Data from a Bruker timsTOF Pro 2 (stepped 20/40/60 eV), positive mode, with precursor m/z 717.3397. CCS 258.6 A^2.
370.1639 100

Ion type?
[2M+Na]+
Monoisotopic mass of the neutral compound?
347.1746
State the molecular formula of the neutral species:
C20H21N5O
